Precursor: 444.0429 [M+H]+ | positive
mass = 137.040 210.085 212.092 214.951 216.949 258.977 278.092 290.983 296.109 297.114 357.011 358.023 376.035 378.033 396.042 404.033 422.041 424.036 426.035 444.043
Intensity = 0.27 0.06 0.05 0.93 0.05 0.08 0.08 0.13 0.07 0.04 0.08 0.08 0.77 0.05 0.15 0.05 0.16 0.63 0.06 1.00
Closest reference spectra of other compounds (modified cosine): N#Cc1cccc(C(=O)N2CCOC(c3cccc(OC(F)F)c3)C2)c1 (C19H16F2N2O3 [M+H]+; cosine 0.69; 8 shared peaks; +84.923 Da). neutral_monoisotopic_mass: 443.0344. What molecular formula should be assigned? C19H17BrF3NO3. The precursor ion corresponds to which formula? C19H18BrF3NO3+. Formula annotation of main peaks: 424.036 C19H17BrF2NO3+, 404.033 C19H16BrFNO3+, 358.023 C18H14BrFNO+, 214.951 C8H5BrFO+. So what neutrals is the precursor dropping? FH (hydrogen fluoride) to 424.036. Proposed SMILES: Cc1ccc(F)c(C(=O)N2CCOC(c3cccc(OC(F)F)c3)C2)c1Br. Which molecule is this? 4-(2-bromo-6-fluoro-3-methylbenzoyl)-2-[3-(difluoromethoxy)phenyl]morpholine. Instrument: Bruker timsTOF Pro 2. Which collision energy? 20 eV. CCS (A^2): 189.0.
